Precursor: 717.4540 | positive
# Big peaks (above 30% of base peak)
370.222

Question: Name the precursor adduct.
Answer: [2M+Na]+
Question: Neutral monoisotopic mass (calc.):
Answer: 347.2321
Question: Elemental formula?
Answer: C18H29N5O2
Question: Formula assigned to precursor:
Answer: C36H58N10NaO4+
Question: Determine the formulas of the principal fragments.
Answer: 370.222 C18H29N5NaO2+
Question: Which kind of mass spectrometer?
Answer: Bruker timsTOF Pro 2
Question: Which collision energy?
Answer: 40 eV
Question: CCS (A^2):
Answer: 268.6
